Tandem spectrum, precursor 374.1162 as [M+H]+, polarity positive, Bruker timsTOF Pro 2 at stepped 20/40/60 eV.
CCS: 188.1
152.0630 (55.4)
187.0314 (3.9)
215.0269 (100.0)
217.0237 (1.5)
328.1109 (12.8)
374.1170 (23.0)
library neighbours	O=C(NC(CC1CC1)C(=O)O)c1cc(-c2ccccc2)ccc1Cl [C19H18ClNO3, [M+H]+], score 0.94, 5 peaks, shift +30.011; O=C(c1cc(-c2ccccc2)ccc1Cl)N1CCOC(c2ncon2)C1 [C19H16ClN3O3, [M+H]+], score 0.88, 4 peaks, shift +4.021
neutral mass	373.1081
formula	C20H20ClNO4
smiles	O=C(NC(C(=O)O)C1CCCOC1)c1cc(-c2ccccc2)ccc1Cl
